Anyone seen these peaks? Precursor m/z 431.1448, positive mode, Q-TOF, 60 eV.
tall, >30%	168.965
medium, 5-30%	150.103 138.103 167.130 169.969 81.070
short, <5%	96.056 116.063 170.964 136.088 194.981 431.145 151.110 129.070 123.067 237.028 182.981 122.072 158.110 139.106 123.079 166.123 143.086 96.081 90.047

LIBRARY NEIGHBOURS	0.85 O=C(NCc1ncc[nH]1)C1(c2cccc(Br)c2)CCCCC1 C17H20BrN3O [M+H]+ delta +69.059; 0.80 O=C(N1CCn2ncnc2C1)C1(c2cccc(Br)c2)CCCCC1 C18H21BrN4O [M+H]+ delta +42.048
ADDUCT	[M+H]+
NEUTRAL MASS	430.1368
FORMULA	C21H27BrN4O
GROUPS	amide, benzene ring, aryl bromide
SMILES	O=C(NCc1nnc2n1CCCCC2)C1(c2cccc(Br)c2)CCCCC1
